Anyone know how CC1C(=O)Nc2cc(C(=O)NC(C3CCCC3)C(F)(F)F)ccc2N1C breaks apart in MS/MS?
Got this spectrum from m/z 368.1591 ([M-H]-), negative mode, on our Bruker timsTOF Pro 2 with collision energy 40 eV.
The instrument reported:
338.1142 100 C16H15F3N3O2-
298.1570 41 C17H20N3O2-
368.1612 40 C18H21F3N3O2-
268.1117 12
175.0877 10 C10H11N2O-
328.1475 10 C18H19FN3O2-
68.9956 8 CF3-
350.1491 7 C18H19F3N3O-
157.0773 6 C10H9N2-
352.1279 6 C17H17F3N3O2-
298.0987 5
348.1329 5
